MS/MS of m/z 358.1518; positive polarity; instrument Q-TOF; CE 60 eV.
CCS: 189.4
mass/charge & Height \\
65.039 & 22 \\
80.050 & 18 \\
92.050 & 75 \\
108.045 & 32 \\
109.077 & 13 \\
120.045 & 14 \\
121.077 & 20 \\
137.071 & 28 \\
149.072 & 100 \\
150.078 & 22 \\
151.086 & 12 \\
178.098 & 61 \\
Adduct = [M+H]+
Formula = C17H19N5O4
Smiles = CN(C(=O)CN1CCc2c(ncn(C)c2=O)C1)c1ccc([N+](=O)[O-])cc1
